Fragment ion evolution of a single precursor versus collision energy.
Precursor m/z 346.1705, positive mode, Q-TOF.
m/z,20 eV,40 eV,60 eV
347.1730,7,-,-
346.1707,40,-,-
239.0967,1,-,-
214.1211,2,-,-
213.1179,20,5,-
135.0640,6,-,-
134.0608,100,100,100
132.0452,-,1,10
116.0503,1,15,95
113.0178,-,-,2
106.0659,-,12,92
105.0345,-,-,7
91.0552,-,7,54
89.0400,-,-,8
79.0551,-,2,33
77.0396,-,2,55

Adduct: [M+H]+
Fragments: 213.1179 C9H17N4S+; 134.0608 C8H8NO+; 116.0503 C8H6N+; 106.0659 C7H8N+; 91.0552 C7H7+; 79.0551 C6H7+; 77.0396 C6H5+
Formula: C17H23N5OS
Smiles: c1ccc(C(=O)N2CCCN(c3nc(CC)ns3)CC2)c(NC)c1
